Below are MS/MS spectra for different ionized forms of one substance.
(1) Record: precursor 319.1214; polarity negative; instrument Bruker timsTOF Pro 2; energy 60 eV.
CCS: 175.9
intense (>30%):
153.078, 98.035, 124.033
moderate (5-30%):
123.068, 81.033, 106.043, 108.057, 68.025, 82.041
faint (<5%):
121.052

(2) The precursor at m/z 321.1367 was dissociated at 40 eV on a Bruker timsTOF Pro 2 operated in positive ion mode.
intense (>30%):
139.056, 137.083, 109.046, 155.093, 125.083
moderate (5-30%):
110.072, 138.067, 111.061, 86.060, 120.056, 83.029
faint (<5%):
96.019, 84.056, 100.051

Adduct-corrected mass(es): 320.1287 from 319.1214 as [M-H]-; 320.1294 from 321.1367 as [M+H]+.
1. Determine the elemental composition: C15H17FN4O3
2. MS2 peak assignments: from the [M+H]+ precursor, 155.093 C6H11N4O+, 139.056 C8H8FO+, 137.083 C6H9N4+, 125.083 C5H9N4+, 109.046 C7H6F+
3. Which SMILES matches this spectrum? COc1ccc(F)cc1CC(=O)NC1CCOC1c1ncn[nH]1
4. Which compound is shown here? 2-(5-fluoro-2-methoxyphenyl)-N-[(2R,3S)-2-(1H-1,2,4-triazol-5-yl)oxolan-3-yl]acetamide
